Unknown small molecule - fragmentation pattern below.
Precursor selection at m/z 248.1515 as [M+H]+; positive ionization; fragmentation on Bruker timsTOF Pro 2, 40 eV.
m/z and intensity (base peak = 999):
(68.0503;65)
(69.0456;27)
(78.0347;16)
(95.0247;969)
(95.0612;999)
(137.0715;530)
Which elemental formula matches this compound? C12H17N5O. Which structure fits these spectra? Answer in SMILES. CC(NC(=O)c1ccn(C(C)C)n1)c1cc[nH]n1.
